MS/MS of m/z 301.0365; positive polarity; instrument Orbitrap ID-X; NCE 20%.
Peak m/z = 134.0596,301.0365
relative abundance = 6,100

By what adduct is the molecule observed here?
[M+H]+
Which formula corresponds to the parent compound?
C11H7F3N4OS
Assign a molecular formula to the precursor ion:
C11H8F3N4OS+
Structure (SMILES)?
COc1ccc(-c2nnc3sc(C(F)(F)F)nn23)cc1
